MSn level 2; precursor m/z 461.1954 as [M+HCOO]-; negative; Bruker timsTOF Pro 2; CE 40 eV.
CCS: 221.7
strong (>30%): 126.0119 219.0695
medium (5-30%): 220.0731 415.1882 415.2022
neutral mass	416.1979
formula	C22H29ClN4O2
groups	amide, benzene ring, piperidine, pyrazole, aryl chloride
smiles	CC(C)C(=O)N1CCC(NC(=O)c2cnn(-c3cccc(Cl)c3)c2C(C)C)CC1
